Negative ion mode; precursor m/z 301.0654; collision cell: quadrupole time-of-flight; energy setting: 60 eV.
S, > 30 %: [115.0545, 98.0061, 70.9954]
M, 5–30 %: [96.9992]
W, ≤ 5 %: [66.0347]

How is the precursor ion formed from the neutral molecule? [M-H]-. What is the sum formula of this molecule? C15H14N2O3S. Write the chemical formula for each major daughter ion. 115.0545 C9H7-; 98.0061 C4H4NS-; 96.9992 C4H3NS-. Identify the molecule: 3-[2-(1,3-thiazol-5-yl)acetamido]-2,3-dihydro-1H-indene-1-carboxylic acid. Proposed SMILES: O=C(Cc1cncs1)NC1CC(C(=O)O)c2ccccc21.
